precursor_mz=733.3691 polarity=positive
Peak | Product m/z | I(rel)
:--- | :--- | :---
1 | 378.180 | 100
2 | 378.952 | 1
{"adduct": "[2M+Na]+", "formula": "C20H25N3O3", "precursor_ion": "C40H50N6NaO6+", "rdbe": "10", "instrument": "Bruker timsTOF Pro 2", "collision_energy": "60 eV", "ccs": "282.8"}
